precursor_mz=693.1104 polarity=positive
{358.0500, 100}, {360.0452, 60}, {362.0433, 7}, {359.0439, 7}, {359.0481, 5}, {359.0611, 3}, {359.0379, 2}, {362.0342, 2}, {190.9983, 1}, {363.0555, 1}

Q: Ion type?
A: [2M+Na]+
Q: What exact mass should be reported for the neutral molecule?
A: 335.0592
Q: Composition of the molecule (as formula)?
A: C16H15Cl2N3O
Q: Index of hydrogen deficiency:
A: 10
Q: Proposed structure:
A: O=C(NCc1ccc(Cl)cn1)N1CCc2c(Cl)cccc2C1
Q: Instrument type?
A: Bruker timsTOF Pro 2
Q: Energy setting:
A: 40 eV
Q: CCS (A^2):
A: 243.7
